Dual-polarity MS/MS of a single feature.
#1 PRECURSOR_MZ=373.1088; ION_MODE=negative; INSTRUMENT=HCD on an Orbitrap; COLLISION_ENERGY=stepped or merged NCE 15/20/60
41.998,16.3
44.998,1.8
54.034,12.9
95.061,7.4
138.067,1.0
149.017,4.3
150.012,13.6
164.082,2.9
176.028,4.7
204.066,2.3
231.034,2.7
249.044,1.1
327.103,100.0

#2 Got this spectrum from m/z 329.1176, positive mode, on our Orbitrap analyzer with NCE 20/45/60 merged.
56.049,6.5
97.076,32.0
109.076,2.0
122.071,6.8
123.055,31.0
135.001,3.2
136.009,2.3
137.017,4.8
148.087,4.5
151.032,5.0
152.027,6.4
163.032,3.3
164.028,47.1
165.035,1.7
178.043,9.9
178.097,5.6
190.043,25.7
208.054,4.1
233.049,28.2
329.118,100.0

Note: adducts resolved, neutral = 328.1106 from 373.1088 as [M+HCOO]-; 328.1103 from 329.1176 as [M+H]+.
Q: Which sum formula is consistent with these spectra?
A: C15H16N6OS
Q: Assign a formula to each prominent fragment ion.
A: from the [M+HCOO]- precursor, 327.103 C15H15N6OS-, 95.061 C5H7N2-, 54.034 C3H4N-, 41.998 CNO-
Q: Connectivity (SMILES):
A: Cc1cc(C(=O)NC2CN(c3ncnc4ccsc34)C2)n(C)n1
